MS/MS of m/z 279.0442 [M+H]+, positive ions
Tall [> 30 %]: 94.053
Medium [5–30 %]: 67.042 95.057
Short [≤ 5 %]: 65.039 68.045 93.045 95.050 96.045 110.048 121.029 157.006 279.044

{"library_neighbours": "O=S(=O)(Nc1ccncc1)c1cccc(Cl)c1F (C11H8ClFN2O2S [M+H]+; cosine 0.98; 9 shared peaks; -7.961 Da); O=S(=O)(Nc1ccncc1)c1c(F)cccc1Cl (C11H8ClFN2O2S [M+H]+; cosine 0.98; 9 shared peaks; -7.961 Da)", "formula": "C12H10N2O4S", "fragments": "121.029 C7H5O2+; 94.053 C5H6N2+; 93.045 C5H5N2+", "groups": "carboxylic acid, sulfonamide, benzene ring, pyridine", "smiles": "O=C(O)c1ccc(S(=O)(=O)Nc2ccncc2)cc1", "instrument": "Bruker timsTOF Pro 2", "collision_energy": "40 eV", "ccs": "165.4"}
